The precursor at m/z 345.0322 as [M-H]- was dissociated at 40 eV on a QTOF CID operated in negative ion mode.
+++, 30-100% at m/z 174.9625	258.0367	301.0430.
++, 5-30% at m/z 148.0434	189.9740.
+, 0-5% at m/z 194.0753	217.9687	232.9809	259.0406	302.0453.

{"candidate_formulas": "C13H15ClN2O5S (+1.3 ppm), C15H6N8OS (+2.7 ppm), C14H16ClO6P (+6.3 ppm); 136 CHNOPSFCl formulas within 10 ppm", "formula": "C13H15ClN2O5S", "precursor_ion": "C13H14ClN2O5S-", "smiles": "N1(S(=O)(=O)c2cc(Cl)cc(C(N)=O)c2)CCCC(C(=O)O)C1"}
